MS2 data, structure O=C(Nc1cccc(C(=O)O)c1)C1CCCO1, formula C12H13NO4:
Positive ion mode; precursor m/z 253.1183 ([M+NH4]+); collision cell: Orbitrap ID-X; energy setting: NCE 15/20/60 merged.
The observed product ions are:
intense: [71.0487 [C4H7O+]	236.0916 [C12H14NO4+]]
moderate: [138.0546 [C7H8NO2+]	43.0540 [C3H7+]	41.0384 [C3H5+]]
